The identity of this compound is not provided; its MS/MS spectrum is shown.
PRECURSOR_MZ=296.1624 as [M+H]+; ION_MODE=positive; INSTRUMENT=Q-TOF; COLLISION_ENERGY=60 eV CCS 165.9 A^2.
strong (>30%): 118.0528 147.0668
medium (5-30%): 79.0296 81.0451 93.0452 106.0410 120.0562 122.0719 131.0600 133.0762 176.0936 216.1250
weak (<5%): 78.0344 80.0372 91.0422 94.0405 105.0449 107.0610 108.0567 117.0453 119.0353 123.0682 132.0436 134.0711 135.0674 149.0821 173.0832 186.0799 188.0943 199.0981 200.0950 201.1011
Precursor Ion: C15H18N7+
Formula: C15H17N7
Rdbe: 11
Smiles: Cc1nc(N2CCCC2c2ncccn2)c2cnn(C)c2n1
